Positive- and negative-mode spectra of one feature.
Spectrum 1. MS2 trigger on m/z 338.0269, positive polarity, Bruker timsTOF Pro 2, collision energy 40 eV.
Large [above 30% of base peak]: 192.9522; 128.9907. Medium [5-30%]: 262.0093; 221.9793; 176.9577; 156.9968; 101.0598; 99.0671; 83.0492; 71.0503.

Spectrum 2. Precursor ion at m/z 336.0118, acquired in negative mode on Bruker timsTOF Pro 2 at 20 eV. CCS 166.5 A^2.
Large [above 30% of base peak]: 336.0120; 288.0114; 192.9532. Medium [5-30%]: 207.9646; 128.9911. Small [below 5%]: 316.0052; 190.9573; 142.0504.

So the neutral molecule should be 337.0196 from 338.0269 as [M+H]+; 337.0191 from 336.0118 as [M-H]-.
Which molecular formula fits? C12H13ClFNO5S. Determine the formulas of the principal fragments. from the [M+H]+ precursor, 262.0093 C10H10ClFNO2S+; 192.9522 C6H3ClFO2S+; 128.9907 C6H3ClF+; 101.0598 C5H9O2+; 83.0492 C5H7O+. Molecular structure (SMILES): O=C(O)C(NS(=O)(=O)c1cccc(Cl)c1F)C1CCOC1.
